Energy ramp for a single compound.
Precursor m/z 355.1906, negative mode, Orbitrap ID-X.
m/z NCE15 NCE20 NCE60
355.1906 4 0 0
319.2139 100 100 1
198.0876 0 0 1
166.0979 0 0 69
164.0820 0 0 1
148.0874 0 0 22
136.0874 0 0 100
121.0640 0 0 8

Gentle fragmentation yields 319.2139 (C17H27N4O2-) as the main ion, while stronger fragmentation makes 136.0874 (C7H10N3-) the main ion.
adduct	[M+Cl]-
formula	C17H28N4O2
smiles	O=C(Cc1nc(C2CCOCC2)n[nH]1)NCCCC1CCCC1
name	N-(3-cyclopentylpropyl)-2-[5-(oxan-4-yl)-4H-1,2,4-triazol-3-yl]acetamide
